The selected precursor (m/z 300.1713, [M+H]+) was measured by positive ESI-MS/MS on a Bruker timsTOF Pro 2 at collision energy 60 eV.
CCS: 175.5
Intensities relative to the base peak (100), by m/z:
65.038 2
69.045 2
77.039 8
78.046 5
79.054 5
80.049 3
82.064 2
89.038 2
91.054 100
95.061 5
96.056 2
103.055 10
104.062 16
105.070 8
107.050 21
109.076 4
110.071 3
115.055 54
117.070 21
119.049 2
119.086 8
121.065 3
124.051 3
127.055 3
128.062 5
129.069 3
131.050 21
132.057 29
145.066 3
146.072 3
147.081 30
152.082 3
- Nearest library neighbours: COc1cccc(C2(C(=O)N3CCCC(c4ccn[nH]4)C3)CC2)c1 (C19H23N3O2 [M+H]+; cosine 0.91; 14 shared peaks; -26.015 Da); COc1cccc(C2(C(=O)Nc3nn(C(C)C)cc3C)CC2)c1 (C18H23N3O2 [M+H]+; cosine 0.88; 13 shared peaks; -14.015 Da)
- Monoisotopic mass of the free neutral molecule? 299.1634
- Provide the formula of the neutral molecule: C17H21N3O2
- Major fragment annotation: 147.081 C10H11O+, 132.057 C7H6N3+, 115.055 C9H7+, 107.050 C7H7O+, 91.054 C7H7+
- Proposed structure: CCc1nn(C)cc1NC(=O)C1CCc2ccc(OC)cc21
